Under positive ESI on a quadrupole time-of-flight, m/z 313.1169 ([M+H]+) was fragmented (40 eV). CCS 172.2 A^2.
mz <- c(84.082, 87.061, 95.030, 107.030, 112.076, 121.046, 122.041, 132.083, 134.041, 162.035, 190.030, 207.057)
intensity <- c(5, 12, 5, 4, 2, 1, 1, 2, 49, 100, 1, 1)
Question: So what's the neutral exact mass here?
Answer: 312.1086
Question: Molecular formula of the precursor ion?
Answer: C15H16F3N2O2+
Question: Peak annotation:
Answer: 162.035 C9H5FNO+, 134.041 C8H5FN+, 87.061 C5H8F+
Question: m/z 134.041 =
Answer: C8H5FN+
Question: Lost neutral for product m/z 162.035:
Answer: C6H11F2NO
Question: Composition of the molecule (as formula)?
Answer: C15H15F3N2O2
Question: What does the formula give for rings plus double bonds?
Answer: 8
Question: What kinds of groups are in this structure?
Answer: amide; benzene ring; aryl fluoride
Question: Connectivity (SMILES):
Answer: C(C)(C)(NC(=O)c1cc(-c2ccc(F)cc2)no1)C(C)(F)F
